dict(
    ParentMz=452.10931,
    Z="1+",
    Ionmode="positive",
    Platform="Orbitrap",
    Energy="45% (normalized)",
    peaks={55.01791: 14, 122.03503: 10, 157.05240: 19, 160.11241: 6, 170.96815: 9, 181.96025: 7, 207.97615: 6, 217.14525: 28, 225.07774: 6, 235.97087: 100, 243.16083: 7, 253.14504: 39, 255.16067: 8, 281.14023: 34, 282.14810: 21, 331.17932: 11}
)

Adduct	[M+H]+
Neutral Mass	451.1008
Formula	C22H22BrN5O
Rdbe	14
Smiles	CC(C)(C)c1ccc(-c2nc3nc(CNc4ccc(Br)cc4)cc(=O)n3[nH]2)cc1
Name	5-{[(4-BROMOPHENYL)AMINO]METHYL}-2-(4-TERT-BUTYLPHENYL)-4H,7H-[1,2,4]TRIAZOLO[1,5-A]PYRIMIDIN-7-ONE
